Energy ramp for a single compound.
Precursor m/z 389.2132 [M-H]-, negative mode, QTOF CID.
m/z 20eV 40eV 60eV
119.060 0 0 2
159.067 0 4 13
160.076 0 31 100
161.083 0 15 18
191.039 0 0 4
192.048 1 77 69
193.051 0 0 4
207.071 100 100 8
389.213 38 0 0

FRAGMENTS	207.071 C9H11N4S-, 159.067 C8H7N4-
FORMULA	C19H30N6OS
SMILES	CSc1nc2nc(C)c(CC(=O)NCCCN3CCCCC3C)c(C)n2n1
